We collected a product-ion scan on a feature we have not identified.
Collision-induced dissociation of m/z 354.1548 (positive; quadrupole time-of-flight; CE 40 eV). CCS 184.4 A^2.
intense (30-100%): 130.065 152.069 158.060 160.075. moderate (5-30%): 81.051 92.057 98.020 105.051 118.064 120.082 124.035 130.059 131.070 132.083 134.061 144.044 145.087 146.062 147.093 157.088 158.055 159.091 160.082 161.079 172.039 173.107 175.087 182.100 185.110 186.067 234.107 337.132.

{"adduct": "[M+H]+", "formula": "C18H19N5O3", "smiles": "c1c[nH]c(N2CCN(C(=O)c3cc4cc(OC)ccc4nc3O)CC2)n1"}
